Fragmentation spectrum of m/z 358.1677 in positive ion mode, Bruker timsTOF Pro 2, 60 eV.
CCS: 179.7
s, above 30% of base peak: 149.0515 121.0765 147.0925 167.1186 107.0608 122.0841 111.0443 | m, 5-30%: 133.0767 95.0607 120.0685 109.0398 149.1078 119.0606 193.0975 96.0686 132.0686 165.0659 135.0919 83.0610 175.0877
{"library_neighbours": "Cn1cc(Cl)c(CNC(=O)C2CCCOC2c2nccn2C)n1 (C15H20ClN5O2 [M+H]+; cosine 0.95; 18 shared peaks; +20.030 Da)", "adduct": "[M+H]+", "candidate_formulas": "C18H20FN5O2 (+0.9 ppm), C11H28N5O4PS (+1.3 ppm), C20H23NO5 (+7.8 ppm), C15H30ClFNO3P (-8.9 ppm); 52 CHNOPSFCl formulas within 10 ppm", "formula": "C18H20FN5O2", "fragments": "149.0515 C8H6FN2+; 121.0765 C7H9N2+; 107.0608 C6H7N2+", "rdbe": "11", "smiles": "Cn1ccnc1C1OCCCC1C(=O)NCc1nc2cc(F)ccc2[nH]1"}
